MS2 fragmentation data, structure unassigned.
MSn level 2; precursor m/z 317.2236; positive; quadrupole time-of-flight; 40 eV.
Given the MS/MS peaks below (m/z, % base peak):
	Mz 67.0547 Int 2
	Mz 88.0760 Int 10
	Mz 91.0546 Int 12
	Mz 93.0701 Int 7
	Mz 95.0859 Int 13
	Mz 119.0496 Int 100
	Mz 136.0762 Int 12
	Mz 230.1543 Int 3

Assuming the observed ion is [M+H]+, M is 317.2236 - 1.0073 = 316.2163 Da.
formula_candidates=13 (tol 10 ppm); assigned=C19H28N2O2; error=+3.9 ppm; rdbe=7
Product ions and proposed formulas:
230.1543 C15H20NO+, loss of morpholine (C4H9NO)
136.0762 C8H10NO+, loss of C11H19NO
119.0496 C8H7O+, loss of C11H22N2O
95.0859 C7H11+, loss of C12H18N2O2
93.0701 C7H9+, loss of C12H20N2O2
91.0546 C7H7+, loss of C12H22N2O2
88.0760 C4H10NO+, loss of C15H19NO
Q: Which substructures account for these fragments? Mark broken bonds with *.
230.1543 *C1(CNC(=O)c2ccc(C)cc2)CCCCC1
136.0762 *NC(=O)c1ccc(C)cc1
119.0496 *C(=O)c1ccc(C)cc1
95.0859 *CC1(*)CCCCC1
Taken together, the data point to 4-methyl-N-{[1-(morpholin-4-yl)cyclohexyl]methyl}benzamide (C19H28N2O2; Cc1ccc(C(=O)NCC2(N3CCOCC3)CCCCC2)cc1).
